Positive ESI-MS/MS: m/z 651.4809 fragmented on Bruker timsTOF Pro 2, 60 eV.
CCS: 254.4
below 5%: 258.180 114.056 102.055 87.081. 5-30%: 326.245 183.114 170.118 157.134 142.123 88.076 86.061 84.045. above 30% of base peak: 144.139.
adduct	[2M+H]+
neutral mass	325.2365
formula	C17H31N3O3
rdbe	4
groups	lactam; urea
smiles	CCCN1CC(CNC(=O)N2CCCOC(C(C)C)C2)CC1=O
name	N-[(5-oxo-1-propylpyrrolidin-3-yl)methyl]-2-(propan-2-yl)-1,4-oxazepane-4-carboxamide
